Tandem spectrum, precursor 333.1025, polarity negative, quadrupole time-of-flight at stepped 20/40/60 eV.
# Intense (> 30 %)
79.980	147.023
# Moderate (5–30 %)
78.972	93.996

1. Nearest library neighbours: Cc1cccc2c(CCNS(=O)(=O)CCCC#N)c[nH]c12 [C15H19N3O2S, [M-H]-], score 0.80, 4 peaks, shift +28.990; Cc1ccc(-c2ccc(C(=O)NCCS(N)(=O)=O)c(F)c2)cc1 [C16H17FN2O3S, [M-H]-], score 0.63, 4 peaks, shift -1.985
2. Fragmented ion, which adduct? [M-H]-
3. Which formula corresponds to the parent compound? C15H18N4O3S
4. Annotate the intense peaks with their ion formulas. 147.023 C4H7N2O2S-, 93.996 CH4NO2S-, 79.980 H2NO2S-
5. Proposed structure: COc1ccc(-c2c[nH]c(CNS(=O)(=O)CCCC#N)n2)cc1
